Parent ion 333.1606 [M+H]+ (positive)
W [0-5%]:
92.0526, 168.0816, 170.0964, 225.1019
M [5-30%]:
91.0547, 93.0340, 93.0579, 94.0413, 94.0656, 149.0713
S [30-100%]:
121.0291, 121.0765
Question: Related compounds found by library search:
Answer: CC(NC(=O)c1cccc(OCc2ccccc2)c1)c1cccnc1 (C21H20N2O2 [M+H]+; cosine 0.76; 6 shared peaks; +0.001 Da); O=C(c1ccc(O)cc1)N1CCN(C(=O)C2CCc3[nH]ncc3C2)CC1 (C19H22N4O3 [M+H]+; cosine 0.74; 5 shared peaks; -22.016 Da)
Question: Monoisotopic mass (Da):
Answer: 332.1525
Question: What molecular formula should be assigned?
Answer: C21H20N2O2
Question: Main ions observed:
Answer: 121.0765 C7H9N2+; 121.0291 C7H5O2+; 94.0656 C6H8N+; 93.0340 C6H5O+; 91.0547 C7H7+
Question: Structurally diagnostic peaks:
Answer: 91.0547 = benzyl/tropylium
Question: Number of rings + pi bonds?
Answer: 13
Question: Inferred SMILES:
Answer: Cc1cncc(CNC(=O)c2cccc(OCc3ccccc3)c2)c1
Question: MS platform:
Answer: Bruker timsTOF Pro 2
Question: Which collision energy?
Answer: 60 eV
Question: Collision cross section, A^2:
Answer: 188.7
